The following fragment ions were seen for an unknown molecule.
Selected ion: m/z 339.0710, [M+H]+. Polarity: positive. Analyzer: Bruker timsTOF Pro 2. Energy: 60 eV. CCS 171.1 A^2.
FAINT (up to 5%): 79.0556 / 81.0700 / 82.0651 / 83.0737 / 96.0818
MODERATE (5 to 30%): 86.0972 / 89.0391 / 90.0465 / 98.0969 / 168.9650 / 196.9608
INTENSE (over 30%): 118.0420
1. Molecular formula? C15H19BrN2O2
2. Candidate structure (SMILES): CC1(C)NCCC1NC(=O)C1COc2ccc(Br)cc21
